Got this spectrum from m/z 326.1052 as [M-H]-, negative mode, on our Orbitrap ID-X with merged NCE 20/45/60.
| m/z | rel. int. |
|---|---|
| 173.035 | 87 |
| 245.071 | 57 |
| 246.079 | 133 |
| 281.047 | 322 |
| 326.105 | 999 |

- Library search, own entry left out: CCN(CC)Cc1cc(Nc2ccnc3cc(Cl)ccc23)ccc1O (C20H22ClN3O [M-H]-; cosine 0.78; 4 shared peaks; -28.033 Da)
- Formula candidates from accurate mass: C15H18FNO6 (+2.0 ppm), C10H22ClN5O3S (-2.2 ppm), C12H23Cl2N3O3 (+2.5 ppm), C18H18ClN3O (-4.2 ppm); 25 CHNOPSFCl formulas within 5 ppm
- Proposed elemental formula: C18H18ClN3O
- Fragmentation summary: 281.047 C16H10ClN2O-; 245.071 C16H9N2O-
- 2D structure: CCNCc1cc(Nc2ccnc3cc(Cl)ccc23)ccc1O
- What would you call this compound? desethylamodiaquine
